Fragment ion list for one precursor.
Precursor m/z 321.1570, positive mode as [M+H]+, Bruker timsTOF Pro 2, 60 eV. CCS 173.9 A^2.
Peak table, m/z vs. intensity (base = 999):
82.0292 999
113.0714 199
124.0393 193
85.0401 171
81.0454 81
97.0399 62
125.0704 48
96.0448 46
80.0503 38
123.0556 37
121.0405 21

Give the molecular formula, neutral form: C15H20N4O4
Q: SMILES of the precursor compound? CCn1cc(OC2COCC2NC(=O)c2c(C)noc2C)cn1
Which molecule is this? N-[(3S,4S)-4-[(1-ethyl-1H-pyrazol-4-yl)oxy]oxolan-3-yl]-3,5-dimethyl-1,2-oxazole-4-carboxamide
